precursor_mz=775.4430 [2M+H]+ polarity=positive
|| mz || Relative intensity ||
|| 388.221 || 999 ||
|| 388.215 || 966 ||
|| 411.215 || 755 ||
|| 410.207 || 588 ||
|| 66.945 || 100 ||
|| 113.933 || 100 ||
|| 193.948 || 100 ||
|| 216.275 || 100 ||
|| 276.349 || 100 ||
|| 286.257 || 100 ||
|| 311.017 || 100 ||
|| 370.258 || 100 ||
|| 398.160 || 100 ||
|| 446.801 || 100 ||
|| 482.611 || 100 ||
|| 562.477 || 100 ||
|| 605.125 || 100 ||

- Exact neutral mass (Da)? 387.2171
- Molecular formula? C22H25N7
- Fragment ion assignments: 388.221 C22H26N7+
- MS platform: Bruker timsTOF Pro 2
- Energy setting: 60 eV
- CCS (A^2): 256.9
